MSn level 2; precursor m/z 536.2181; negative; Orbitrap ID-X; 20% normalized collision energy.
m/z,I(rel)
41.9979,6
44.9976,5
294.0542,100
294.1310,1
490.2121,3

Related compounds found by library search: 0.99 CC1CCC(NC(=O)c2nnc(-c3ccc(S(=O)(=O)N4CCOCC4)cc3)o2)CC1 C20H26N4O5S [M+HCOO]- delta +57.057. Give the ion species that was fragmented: [M+HCOO]-. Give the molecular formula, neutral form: C23H33N5O5S. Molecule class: Benzenoids > Benzene and substituted derivatives > Benzenesulfonamides. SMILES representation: CC(CCNC(=O)c1nnc(-c2ccc(S(=O)(=O)N3CCOCC3)cc2)o1)N1CCCCCC1. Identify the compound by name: N-[3-(AZEPAN-1-YL)BUTYL]-5-[4-(MORPHOLINE-4-SULFONYL)PHENYL]-1,3,4-OXADIAZOLE-2-CARBOXAMIDE.
